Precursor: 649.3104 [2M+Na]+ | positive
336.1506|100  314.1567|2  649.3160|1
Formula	C15H21F2N3O2
Rdbe	6
Instrument	Bruker timsTOF Pro 2
Collision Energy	20 eV
Ccs	244.4
